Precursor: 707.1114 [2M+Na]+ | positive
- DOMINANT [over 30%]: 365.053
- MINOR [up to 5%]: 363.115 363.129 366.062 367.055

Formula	C15H10F4N2O3
Instrument	Bruker timsTOF Pro 2
Collision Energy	20 eV
Ccs	234.0
